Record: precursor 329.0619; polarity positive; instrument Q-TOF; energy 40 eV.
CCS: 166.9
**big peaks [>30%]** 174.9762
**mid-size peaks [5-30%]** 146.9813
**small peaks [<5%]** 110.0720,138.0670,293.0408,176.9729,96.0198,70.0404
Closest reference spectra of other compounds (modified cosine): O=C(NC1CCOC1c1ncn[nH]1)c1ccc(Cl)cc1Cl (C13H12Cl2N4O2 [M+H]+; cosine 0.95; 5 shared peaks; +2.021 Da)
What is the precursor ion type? [M+H]+
What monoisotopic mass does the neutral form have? 328.0539
Which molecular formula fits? C13H11ClF2N4O2
What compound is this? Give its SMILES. O=C(NC1CCOC1c1ncn[nH]1)c1cc(F)c(F)cc1Cl
